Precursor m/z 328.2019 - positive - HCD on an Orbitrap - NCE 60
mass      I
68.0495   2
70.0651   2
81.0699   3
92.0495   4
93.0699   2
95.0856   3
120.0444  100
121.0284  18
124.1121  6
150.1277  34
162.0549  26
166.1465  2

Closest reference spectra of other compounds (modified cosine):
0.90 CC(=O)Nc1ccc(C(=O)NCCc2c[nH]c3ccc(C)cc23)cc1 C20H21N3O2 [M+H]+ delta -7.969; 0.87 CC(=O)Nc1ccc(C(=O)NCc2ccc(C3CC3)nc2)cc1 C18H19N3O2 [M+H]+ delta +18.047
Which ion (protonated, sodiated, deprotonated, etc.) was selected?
[M+H]+
Formula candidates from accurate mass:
C19H25N3O2 (-0.2 ppm), C11H27ClFN7O (-1.0 ppm), C16H29ClF3N (+1.7 ppm), C16H26FN3O3 (-3.7 ppm); 13 CHNOPSFCl formulas within 5 ppm
Elemental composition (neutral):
C19H25N3O2
Annotate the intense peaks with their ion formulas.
162.0549 C9H8NO2+; 150.1277 C10H16N+; 120.0444 C7H6NO+
Annotated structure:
C12CCCC1CN(C1CN(C(=O)c3ccc(NC(C)=O)cc3)C1)C2
